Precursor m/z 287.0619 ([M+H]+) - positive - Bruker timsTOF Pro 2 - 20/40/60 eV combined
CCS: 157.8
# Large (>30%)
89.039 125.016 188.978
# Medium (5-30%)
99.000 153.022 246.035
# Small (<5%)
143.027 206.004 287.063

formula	C12H15ClN2O2S
precursor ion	C12H16ClN2O2S+
smiles	CCC(CC#N)NS(=O)(=O)c1cc(C)ccc1Cl
